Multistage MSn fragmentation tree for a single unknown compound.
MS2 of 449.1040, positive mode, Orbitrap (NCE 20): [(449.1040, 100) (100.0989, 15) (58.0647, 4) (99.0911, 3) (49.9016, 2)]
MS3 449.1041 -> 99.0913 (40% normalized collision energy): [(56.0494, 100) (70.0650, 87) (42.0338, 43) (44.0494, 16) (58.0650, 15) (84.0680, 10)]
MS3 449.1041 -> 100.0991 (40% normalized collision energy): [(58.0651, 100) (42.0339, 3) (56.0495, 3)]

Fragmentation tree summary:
C20H22ClN4O4S+ -(C15H11ClN2O4S)-> C5H11N2+
C20H22ClN4O4S+ -(C15H10ClN2O4S)-> C5H12N2+
Which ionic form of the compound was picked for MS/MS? [M+H]+. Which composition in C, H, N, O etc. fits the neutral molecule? C20H21ClN4O4S. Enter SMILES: COc1ccc(-c2nnc(-c3cc(S(=O)(=O)N4CCN(C)CC4)ccc3Cl)o2)cc1. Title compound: 1-{4-CHLORO-3-[5-(4-METHOXYPHENYL)-1,3,4-OXADIAZOL-2-YL]BENZENESULFONYL}-4-METHYLPIPERAZINE.
